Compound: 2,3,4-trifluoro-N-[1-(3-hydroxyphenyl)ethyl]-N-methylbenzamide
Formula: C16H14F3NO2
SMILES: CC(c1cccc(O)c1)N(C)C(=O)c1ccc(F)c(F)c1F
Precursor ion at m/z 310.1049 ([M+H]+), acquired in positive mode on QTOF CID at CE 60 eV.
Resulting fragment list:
1) 77.0387 100 [C6H5+]
2) 81.0135 5
3) 91.0544 45 [C7H7+]
4) 93.0703 18 [C7H9+]
5) 103.0545 60 [C8H7+]
6) 121.0649 21 [C8H9O+]
7) 131.0109 32 [C6H2F3+]
8) 159.0060 35 [C7H2F3O+]
CCS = 165.1
